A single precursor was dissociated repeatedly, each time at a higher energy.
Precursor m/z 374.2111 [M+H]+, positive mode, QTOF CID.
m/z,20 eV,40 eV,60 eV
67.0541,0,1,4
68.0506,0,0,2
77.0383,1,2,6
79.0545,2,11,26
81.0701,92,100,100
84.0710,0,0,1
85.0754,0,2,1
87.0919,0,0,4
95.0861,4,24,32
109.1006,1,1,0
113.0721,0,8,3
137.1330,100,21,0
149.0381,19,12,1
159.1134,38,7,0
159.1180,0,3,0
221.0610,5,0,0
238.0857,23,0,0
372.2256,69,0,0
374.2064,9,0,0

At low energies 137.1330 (C10H17+) dominates the spectrum; 81.0701 (C6H9+) does so at high energies.
{"fragments": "238.0857 C7H16N3O4S+; 159.1134 C7H15N2O2+; 149.0381 C4H9N2O2S+; 137.1330 C10H17+; 95.0861 C7H11+; 81.0701 C6H9+; 79.0545 C6H7+", "formula": "C17H31N3O4S", "smiles": "CCOC(=O)N1CCN(S(=O)(=O)NC2CC3CCC2(C)C3(C)C)CC1"}
